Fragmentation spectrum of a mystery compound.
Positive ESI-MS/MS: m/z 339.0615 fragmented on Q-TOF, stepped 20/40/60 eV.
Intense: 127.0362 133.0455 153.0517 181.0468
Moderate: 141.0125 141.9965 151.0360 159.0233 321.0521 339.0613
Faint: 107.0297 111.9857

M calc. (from [M+H]+): 339.0615 - 1.0073 = 338.0542 Da
125 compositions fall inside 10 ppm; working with C15H12F2N2O3S (+1.6 ppm; RDBE 10).
Which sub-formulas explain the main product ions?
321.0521 C15H11F2N2O2S+, loss of water (H2O)
181.0468 C10H7F2O+, loss of C5H6N2O2S
153.0517 C9H7F2+, loss of C6H6N2O3S
151.0360 C9H5F2+, loss of C6H8N2O3S
127.0362 C7H5F2+, loss of C8H8N2O3S
Fragmentation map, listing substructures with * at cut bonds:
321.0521 *C(=O)c1csc(CNC(=O)C2CC2c2cc(F)ccc2F)n1
181.0468 *C(=O)C1CC1c1cc(F)ccc1F
153.0517 *C1CC1c1cc(F)ccc1F
151.0360 *C1CC1c1cc(F)ccc1F
Taken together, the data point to 2-({[2-(2,5-difluorophenyl)cyclopropyl]formamido}methyl)-1,3-thiazole-4-carboxylic acid (C15H12F2N2O3S; c1cc(F)cc(C2CC2C(=O)NCc2nc(C(=O)O)cs2)c1F).
